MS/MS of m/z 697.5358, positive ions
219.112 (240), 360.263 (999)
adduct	[2M+Na]+
formula	C19H35N3O2
fragments	219.112 C10H16N2NaO2+
smiles	CN(C(=O)NCCC(=O)NC1CCCCC1)C1CCCCCCC1
name	N-cyclohexyl-3-{[cyclooctyl(methyl)carbamoyl]amino}propanamide
instrument	Bruker timsTOF Pro 2
collision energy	60 eV
ccs	267.8
